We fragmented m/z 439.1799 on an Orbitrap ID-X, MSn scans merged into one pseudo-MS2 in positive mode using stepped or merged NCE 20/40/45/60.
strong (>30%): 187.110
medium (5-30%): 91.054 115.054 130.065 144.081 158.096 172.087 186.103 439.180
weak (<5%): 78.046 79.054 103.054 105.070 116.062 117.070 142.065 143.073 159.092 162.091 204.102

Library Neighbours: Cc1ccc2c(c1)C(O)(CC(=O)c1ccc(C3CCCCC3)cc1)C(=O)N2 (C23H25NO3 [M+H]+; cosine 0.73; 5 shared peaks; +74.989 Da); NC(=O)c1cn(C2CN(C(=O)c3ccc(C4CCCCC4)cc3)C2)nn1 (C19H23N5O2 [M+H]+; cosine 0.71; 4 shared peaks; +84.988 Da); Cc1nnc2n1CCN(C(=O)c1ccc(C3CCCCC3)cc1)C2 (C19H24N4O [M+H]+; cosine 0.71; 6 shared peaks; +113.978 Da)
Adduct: [M+H]+
Candidate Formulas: C23H26N4O3S (+0.1 ppm), C18H33Cl2N4O2P (+1.8 ppm), C21H31N2O4PS (-3.6 ppm), C12H28F2N6O7S (+4.1 ppm), C15H30F4N4O2S2 (-4.6 ppm); 96 CHNOPSFCl formulas within 5 ppm
Formula: C23H26N4O3S
Diagnostic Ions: 91.054 = benzyl/tropylium
Smiles: CC(=O)N1CCc2ccc(S(=O)(=O)Nc3cc(-c4cc(C)cc(C)c4)[nH]n3)cc2CC1
Name: 3-acetyl-N-[3-(3,5-dimethylphenyl)-1H-pyrazol-5-yl]-2,3,4,5-tetrahydro-1H-3-benzazepine-7-sulfonamide
